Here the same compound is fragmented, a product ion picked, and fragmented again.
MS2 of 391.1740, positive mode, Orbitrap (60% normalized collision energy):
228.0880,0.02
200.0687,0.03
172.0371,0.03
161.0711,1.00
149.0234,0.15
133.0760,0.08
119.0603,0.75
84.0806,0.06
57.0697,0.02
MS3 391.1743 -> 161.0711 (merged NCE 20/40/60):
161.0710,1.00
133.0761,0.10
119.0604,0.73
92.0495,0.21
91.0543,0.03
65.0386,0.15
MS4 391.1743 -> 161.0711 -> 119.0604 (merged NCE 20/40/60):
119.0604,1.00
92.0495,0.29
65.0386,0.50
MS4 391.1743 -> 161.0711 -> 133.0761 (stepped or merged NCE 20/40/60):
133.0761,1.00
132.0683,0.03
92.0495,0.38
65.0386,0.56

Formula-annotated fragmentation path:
C20H22F3N4O+ -(C11H13F3N2)-> C9H9N2O+ -(C2H2O)-> C7H7N2+
C20H22F3N4O+ -(C11H13F3N2)-> C9H9N2O+ -(CO)-> C8H9N2+
Q: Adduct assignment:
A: [M+H]+
Q: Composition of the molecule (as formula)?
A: C20H21F3N4O
Q: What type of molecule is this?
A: Piperazines
Q: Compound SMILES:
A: O=c1[nH]c2ccccc2n1CCN1CCN(c2cccc(C(F)(F)F)c2)CC1
Q: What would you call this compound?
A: Flibanserin
